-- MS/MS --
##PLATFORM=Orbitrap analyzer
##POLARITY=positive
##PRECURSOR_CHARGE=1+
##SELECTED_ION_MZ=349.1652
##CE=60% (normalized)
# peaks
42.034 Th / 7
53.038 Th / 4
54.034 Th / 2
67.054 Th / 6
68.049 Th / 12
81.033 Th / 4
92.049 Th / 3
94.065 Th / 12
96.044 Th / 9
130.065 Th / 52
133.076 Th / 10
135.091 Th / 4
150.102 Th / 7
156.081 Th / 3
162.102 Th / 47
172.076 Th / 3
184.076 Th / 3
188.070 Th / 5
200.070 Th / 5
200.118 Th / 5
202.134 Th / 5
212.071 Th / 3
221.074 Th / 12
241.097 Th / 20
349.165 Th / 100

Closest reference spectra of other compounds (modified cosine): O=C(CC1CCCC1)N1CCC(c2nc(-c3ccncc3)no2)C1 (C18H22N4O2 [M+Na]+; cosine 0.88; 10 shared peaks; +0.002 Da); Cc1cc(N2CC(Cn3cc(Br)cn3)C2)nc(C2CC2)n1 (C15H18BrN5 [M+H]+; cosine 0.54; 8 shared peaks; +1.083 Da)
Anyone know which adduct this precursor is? [M+H]+
Neutral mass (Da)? 348.1586
Which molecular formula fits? C20H20N4O2
Main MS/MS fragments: 241.097 C14H13N2O2+, 162.102 C9H12N3+, 133.076 C8H9N2+, 130.065 C9H8N+, 96.044 C5H6NO+, 94.065 C6H8N+, 68.049 C4H6N+, 42.034 C2H4N+
Predicted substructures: imide, benzene ring, pyrrolidine, pyrimidine
Putative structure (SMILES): Cc1cc(N2CC3C(=O)N(c4ccccc4)C(=O)C3C2)nc(C2CC2)n1
